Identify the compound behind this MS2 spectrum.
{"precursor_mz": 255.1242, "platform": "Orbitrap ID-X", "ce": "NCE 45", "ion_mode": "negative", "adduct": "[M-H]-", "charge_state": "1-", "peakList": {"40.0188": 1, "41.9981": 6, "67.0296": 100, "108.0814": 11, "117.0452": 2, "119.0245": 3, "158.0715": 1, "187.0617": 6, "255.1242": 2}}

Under [M-H]-, neutral M equals 255.1242 + 1.0073 = 256.1315 Da.
9 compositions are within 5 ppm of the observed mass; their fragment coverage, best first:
C14H16N4O -3.6 ppm, 100%
C7H13FN10 +2.4 ppm, 88%
C9H16F4N4 +1.4 ppm, 86%
C6H18ClFN8 -4.8 ppm, 18%
C14H24S2 -1.8 ppm, 4%
m/z 41.9981 is explained by C14H16N4O as CNO-; no subformula of C7H13FN10 matches it.
Consensus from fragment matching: C14H16N4O (-3.6 ppm error, RDBE 9).
Explaining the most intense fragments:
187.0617 C9H7N4O-, loss of C5H8
119.0245 C6H3N2O-, loss of C8H12N2
67.0296 C3H3N2-, loss of C11H12N2O
41.9981 CNO-, loss of C13H15N3; cyanate
Identified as O=C(Nc1ccncc1)c1ccnn1C1CCCC1 (molecular formula C14H16N4O).
